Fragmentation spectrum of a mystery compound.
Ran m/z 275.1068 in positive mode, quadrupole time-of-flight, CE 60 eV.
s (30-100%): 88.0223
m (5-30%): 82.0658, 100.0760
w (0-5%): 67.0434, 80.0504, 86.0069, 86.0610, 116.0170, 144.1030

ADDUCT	[M+H]+
FORMULA	C11H18N2O4S
GROUPS	amide; lactam; alcohol; methoxy; thioether; pyrrolidine
SMILES	COC1CC(CO)N(C(=O)CN2CSCC2=O)C1
NAME	3-{2-[(2S,4R)-2-(hydroxymethyl)-4-methoxypyrrolidin-1-yl]-2-oxoethyl}-1,3-thiazolidin-4-one
